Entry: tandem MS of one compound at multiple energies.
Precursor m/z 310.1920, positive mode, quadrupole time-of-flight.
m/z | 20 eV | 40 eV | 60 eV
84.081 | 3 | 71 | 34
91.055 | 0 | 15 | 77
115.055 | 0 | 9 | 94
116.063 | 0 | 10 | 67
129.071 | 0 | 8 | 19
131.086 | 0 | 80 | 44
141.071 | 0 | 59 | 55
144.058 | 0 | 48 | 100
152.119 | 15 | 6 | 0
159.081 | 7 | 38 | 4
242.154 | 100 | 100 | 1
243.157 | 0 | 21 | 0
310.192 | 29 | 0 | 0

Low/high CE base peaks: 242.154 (C16H20NO+) / 144.058 (C8H6N3+).
ADDUCT	[M+H]+
FRAGMENTS	242.154 C16H20NO+, 159.081 C11H11O+, 152.119 C8H14N3+, 144.058 C8H6N3+, 141.071 C11H9+, 131.086 C10H11+, 129.071 C10H9+, 116.063 C9H8+
FORMULA	C19H23N3O
SMILES	Cc1cccc(C2CC2C(=O)N2CCCC2Cn2cccn2)c1
